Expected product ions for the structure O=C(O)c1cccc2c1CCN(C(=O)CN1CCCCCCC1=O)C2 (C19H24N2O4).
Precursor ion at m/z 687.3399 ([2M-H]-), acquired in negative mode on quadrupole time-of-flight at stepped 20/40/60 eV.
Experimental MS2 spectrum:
166.087 (4), 299.177 (17), 343.166 (100)
